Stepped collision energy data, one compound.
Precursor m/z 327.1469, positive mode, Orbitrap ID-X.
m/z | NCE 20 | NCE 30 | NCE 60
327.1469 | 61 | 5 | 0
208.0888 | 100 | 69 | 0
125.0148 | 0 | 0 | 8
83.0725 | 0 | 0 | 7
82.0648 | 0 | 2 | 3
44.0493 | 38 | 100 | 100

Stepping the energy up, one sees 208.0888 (C12H15ClN+) lose its lead to 44.0493 (C2H6N+).
{"adduct": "[M+H]+", "formula": "C16H23ClN2O3", "smiles": "COC(=O)NCCOC(c1cccc(Cl)c1)C1CCCNC1"}
